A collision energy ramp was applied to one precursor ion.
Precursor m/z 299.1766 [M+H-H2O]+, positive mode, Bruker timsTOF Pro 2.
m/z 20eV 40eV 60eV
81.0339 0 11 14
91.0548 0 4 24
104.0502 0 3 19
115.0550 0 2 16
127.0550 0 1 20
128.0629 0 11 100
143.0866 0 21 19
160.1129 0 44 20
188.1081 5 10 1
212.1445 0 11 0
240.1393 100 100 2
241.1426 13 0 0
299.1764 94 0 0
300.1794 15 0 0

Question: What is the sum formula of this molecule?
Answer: C18H24N2O3
Question: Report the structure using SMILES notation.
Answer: COc1ccccc1CC1CCCN1C(=O)CNC(=O)C1CC1
